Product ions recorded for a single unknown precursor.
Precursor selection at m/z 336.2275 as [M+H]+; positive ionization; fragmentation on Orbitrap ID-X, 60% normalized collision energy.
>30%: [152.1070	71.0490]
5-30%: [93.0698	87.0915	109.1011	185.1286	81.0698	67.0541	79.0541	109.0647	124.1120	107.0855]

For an [M+H]+ ion, the uncharged species has mass 336.2275 - 1.0073 = 335.2202 Da.
Candidates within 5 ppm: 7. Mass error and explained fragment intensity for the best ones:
C12H30N7O2P +1.1 ppm, 100%
C18H29N3O3 -2.0 ppm, 100%
C11H26FN9O2 +2.6 ppm, 100%
Rather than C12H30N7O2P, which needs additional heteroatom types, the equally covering C18H29N3O3 is selected (-2.0 ppm, RDBE 6).
The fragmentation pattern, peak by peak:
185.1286 C9H17N2O2+, loss of C9H13NO
152.1070 C9H14NO+, loss of C9H16N2O2
109.1011 C8H13+, loss of C10H17N3O3
93.0698 C7H9+, loss of C11H21N3O3
87.0915 C4H11N2+, loss of C14H19NO3
81.0698 C6H9+, loss of C12H21N3O3
71.0490 C4H7O+, loss of C14H23N3O2
Possible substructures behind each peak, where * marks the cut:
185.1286 *N1CCN(C(=O)C2CCCO2)CC1
152.1070 *C(=O)CC1CC2CCC(C1)N2
87.0915 *N1CCN(*)CC1
71.0490 *C1CCCO1
Result: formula C18H29N3O3, SMILES O=C(CC1CC2CCC(C1)N2)N1CCN(C(=O)C2CCCO2)CC1
